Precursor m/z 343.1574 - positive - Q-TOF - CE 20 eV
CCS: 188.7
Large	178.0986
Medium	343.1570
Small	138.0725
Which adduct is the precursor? [M+H]+. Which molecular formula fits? C18H19FN4O2. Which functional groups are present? amide, benzene ring, pyrimidine, aryl fluoride. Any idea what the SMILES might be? CC(C)(C)c1ncc(NC(=O)C(=O)N2CCc3cccc(F)c32)cn1.
